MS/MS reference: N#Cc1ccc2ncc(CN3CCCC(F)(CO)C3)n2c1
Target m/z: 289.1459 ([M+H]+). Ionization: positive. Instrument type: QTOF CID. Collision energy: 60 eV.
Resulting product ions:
Product m/z | Abundance
--- | ---
96.081 | 100
144.056 | 100
128.087 | 73
103.029 | 54
146.099 | 32
76.056 | 31
98.097 | 28
88.055 | 19
126.092 | 17
94.065 | 14
79.054 | 12
100.056 | 11
116.086 | 11
68.049 | 10
80.050 | 8
77.039 | 7
115.080 | 7
70.066 | 6
114.072 | 6
156.057 | 5
CCS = 166.4
